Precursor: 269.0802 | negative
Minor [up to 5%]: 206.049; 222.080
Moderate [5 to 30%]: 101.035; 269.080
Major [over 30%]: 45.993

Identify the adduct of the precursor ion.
[M-H]-
Give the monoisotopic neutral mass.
270.0884
Formula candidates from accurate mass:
C10H23O2PS2 (-0.9 ppm), C10H15N4O3P (-2.6 ppm), C11H15ClN4O2 (-3.2 ppm), C8H15FN2O7 (+4.2 ppm); 16 CHNOPSFCl formulas within 5 ppm
Candidate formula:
C11H15ClN4O2
How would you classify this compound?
Pyridines and derivatives / Halopyridines
Annotated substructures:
nitro; pyridine; aryl chloride
Proposed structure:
CCN(Cc1ccc(Cl)nc1)C(=C[N+](=O)[O-])NC
Can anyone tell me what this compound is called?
Nitenpyram
MS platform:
Orbitrap ID-X
Energy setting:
20% (normalized)
